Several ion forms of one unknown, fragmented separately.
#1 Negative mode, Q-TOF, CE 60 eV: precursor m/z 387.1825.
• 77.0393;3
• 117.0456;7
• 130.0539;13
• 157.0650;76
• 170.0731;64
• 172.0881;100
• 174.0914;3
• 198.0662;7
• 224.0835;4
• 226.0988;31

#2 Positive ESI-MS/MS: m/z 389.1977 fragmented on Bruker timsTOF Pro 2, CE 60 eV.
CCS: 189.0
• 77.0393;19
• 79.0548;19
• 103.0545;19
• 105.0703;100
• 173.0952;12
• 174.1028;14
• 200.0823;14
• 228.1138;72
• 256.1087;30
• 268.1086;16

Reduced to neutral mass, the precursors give 388.1898 from 387.1825 as [M-H]-; 388.1904 from 389.1977 as [M+H]+.
Question: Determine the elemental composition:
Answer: C23H24N4O2
Question: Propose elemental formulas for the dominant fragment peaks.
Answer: from the [M-H]- precursor, 226.0988 C13H12N3O-, 198.0662 C11H8N3O-, 172.0881 C10H10N3-, 170.0731 C10H8N3-, 157.0650 C11H9O-
Question: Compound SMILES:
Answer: CC(c1ccccc1)N1CC(C(=O)Nc2cccc(-c3nccn3C)c2)CC1=O
